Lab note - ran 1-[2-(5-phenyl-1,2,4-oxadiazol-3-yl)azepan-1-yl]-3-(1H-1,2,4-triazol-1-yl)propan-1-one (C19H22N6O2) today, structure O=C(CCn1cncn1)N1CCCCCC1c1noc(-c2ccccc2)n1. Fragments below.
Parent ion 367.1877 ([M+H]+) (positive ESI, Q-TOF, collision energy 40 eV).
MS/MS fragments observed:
M/Z|I|annotation
70.0414|38|C2H4N3+
77.0397|96|C6H5+
81.0709|30|C6H9+
98.0973|640|C6H12N+
105.0345|999|C7H5O+
123.0927|22|C7H11N2+
124.0513|398|C5H6N3O+
149.1086|40|
152.1079|112|C9H14NO+
203.1296|28|C11H15N4+
211.1235|25|C14H15N2+
227.1182|24|C14H15N2O+
252.1506|192|C16H18N3+
270.1245|79|C15H16N3O2+
280.1454|161|C17H18N3O+
298.1564|854|C17H20N3O2+
Collision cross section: 189.3
